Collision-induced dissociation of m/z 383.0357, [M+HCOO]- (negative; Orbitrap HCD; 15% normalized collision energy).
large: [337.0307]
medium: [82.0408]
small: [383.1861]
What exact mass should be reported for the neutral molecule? 338.0378. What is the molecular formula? C13H15BrN4O2. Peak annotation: 337.0307 C13H14BrN4O2-, 82.0408 C3H4N3-.
